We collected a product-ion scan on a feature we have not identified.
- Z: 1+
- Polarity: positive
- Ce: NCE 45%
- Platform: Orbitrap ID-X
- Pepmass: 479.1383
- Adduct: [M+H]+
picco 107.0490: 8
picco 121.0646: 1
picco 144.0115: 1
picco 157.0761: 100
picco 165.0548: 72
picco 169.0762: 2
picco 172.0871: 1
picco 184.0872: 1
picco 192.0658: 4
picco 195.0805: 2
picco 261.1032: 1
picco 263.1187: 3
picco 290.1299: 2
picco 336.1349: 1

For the [M+H]+ case the neutral comes to 479.1383 - 1.0073 = 478.1310 Da.
Tolerance 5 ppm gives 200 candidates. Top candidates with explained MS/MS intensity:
C24H22N4O5S -0.1 ppm, 100%
C18H21F3N4O8 -0.3 ppm, 100%
C22H24F2N4O2S2 +0.3 ppm, 100%
C22H16F2N8O3 -0.7 ppm, 100%
Coverage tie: C24H22N4O5S and C18H21F3N4O8. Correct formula C24H22N4O5S, mass error -0.1 ppm, RDBE 16.
Explained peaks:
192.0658 C10H10NO3+, loss of C14H13N3O2S
165.0548 C9H9O3+, loss of C15H14N4O2S
157.0761 C10H9N2+, loss of C14H14N2O5S
107.0490 C7H7O+, loss of C17H16N4O4S
Assign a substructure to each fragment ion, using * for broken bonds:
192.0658 *CN(*)Cc1cccc(OCC(=O)O)c1
165.0548 *Cc1cccc(OCC(=O)O)c1
157.0761 *Cc1ccc(-n2cccn2)cc1
Chemical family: Pyrazoles
Thus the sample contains Taprenepag (C24H22N4O5S), drawn as O=C(O)COc1cccc(CN(Cc2ccc(-n3cccn3)cc2)S(=O)(=O)c2cccnc2)c1.
